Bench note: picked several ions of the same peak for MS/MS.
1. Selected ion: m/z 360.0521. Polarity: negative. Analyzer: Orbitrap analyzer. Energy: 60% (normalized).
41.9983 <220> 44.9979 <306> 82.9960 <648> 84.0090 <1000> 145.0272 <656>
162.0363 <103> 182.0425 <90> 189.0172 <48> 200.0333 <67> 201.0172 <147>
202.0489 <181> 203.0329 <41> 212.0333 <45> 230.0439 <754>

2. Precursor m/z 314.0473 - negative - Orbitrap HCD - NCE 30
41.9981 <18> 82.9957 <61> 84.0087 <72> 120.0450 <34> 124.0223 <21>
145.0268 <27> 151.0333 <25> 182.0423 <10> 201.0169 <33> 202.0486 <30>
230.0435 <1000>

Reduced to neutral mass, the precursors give 315.0539 from 360.0521 as [M+HCOO]-, 315.0546 from 314.0473 as [M-H]-.
Question: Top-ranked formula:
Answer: C14H12F3NO2S
Question: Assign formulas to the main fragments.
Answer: from the [M+HCOO]- precursor, 230.0439 C10H7F3NO2-; 145.0272 C7H4F3-; 84.0090 C3H2NO2-; 82.9960 C4H3S-; 41.9983 CNO-
Question: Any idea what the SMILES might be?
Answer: O=C(NCC(O)c1cccs1)c1cccc(C(F)(F)F)c1
